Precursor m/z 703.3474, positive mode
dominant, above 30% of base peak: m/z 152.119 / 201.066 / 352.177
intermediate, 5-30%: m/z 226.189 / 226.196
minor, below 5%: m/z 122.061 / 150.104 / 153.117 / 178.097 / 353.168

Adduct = [2M+H]+
Formula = C19H21N5O2
Fragments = 352.177 C19H22N5O2+; 201.066 C11H9N2O2+; 152.119 C8H14N3+; 150.104 C8H12N3+
Smiles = COc1cccc(-c2cc(C(=O)N3CCC(c4ncc[nH]4)CC3)[nH]n2)c1
Instrument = Bruker timsTOF Pro 2
Collision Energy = 60 eV
Ccs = 265.4
